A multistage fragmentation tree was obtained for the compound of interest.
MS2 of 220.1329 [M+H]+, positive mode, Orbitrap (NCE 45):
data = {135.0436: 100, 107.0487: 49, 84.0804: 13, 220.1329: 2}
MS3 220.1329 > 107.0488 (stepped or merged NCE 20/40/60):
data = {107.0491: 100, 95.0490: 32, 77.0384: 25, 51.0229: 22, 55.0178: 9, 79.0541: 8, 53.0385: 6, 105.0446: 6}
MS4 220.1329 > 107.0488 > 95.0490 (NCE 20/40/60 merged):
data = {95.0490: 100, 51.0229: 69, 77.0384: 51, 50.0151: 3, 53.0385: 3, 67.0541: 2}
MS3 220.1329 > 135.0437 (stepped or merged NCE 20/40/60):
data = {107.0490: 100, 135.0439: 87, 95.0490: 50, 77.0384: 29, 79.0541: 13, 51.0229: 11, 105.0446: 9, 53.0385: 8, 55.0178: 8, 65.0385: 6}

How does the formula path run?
C13H18NO2+ -(C6H11NO)-> C7H7O+ -(C)-> C6H7O+
C13H18NO2+ -(C5H11N)-> C8H7O2+
Question: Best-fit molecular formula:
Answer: C13H17NO2
Question: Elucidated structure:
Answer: N1(Cc2ccc(C(=O)O)cc2)CCCCC1
